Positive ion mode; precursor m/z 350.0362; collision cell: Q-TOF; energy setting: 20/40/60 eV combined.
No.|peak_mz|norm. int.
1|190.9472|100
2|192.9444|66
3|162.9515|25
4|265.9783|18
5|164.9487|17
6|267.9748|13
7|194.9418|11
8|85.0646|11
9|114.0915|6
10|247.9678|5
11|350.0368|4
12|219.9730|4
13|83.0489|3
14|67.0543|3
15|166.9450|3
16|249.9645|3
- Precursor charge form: [M+H]+
- neutral_monoisotopic_mass: 349.0284
- What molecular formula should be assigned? C14H14Cl2FNO4
- Elucidated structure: C1CC(N(CC(=O)O)C(=O)c2cc(F)c(Cl)cc2Cl)CCO1
